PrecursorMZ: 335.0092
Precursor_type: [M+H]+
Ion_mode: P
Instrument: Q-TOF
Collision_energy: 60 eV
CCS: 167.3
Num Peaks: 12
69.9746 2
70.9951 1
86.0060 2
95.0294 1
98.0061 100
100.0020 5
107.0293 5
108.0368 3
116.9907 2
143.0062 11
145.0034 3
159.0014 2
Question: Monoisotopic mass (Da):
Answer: 334.0013
Question: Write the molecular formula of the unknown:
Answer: C12H12ClFN2O2S2
Question: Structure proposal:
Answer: c1csc(CN(C)S(=O)(=O)c2cc(C)c(F)cc2Cl)n1
